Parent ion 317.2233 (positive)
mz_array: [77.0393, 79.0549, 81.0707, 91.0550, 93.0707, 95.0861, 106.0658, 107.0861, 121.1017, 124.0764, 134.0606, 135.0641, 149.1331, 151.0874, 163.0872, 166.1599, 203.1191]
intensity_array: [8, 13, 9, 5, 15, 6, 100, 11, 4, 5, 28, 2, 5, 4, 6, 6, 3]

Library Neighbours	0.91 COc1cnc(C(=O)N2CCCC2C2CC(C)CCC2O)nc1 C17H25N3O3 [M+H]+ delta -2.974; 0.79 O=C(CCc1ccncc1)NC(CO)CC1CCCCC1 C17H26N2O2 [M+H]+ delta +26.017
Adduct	[M+H]+
Neutral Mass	316.2151
Candidate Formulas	C18H33ClO2 (-2.8 ppm), C19H28N2O2 (+3.0 ppm), C14H28F4N2O (+7.1 ppm); 13 CHNOPSFCl formulas within 10 ppm
Formula	C19H28N2O2
Fragments	134.0606 C8H8NO+; 107.0861 C8H11+; 106.0658 C7H8N+; 95.0861 C7H11+; 93.0707 C7H9+; 81.0707 C6H9+; 79.0549 C6H7+; 77.0393 C6H5+
Smiles	C1CC(C)CC(C2CCCN2C(=O)c2ccc(C)c(C)n2)C1O
Instrument	Bruker timsTOF Pro 2
Collision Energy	40 eV
Ccs	180.2
